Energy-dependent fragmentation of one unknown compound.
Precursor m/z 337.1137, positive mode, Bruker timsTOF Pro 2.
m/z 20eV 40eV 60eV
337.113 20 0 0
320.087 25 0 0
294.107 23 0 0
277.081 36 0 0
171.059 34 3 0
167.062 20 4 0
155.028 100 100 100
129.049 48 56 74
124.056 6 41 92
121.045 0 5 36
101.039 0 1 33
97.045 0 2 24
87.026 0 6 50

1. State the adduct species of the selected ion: [M+H]+
2. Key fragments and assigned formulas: 320.087 C15H15FN3O2S+; 294.107 C14H17FN3OS+; 277.081 C14H14FN2OS+; 171.059 C7H11N2OS+; 167.062 C8H8FN2O+; 155.028 C6H7N2OS+; 129.049 C5H9N2S+; 124.056 C7H7FN+
3. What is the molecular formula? C15H17FN4O2S
4. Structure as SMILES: Cc1nc(NC(=O)CC(NC(N)=O)c2ccccc2F)sc1C
